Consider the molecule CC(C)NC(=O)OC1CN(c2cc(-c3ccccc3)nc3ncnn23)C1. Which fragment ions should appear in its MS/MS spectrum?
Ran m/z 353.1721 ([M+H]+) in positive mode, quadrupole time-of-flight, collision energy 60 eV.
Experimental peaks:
Mass	Abundance	label
104.050	144
128.051	1000
129.049	173
155.062	155
171.068	386
181.077	189
224.095	246	C12H10N5+
250.110	217	C14H12N5+
